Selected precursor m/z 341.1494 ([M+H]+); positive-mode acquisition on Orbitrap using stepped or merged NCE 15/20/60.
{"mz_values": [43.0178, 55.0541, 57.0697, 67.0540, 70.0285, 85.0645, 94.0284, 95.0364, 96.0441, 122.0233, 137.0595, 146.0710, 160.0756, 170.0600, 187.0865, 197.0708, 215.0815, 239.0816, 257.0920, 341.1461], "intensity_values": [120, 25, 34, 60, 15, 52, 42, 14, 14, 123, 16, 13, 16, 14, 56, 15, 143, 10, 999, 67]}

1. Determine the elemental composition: C19H20N2O4
2. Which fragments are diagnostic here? 57.0697 = butyl cation
3. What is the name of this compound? N-(4-acetylphenyl)-2-(oxan-4-yloxy)pyridine-4-carboxamide
4. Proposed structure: C1CC(Oc2cc(C(=O)Nc3ccc(C(C)=O)cc3)ccn2)CCO1
